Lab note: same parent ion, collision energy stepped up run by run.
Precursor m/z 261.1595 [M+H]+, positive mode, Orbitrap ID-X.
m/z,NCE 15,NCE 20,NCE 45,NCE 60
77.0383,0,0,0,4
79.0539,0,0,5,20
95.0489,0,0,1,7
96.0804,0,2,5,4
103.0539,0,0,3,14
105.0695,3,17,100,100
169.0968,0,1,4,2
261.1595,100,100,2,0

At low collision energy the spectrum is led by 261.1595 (C15H21N2O2+); at high energy, 105.0695 (C8H9+) takes over.
1. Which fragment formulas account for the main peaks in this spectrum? 105.0695 C8H9+; 103.0539 C8H7+; 79.0539 C6H7+
2. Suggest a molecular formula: C15H20N2O2
3. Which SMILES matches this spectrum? O=C1NCC2(CCN(CCc3ccccc3)CC2)O1
4. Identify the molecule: fenspiride
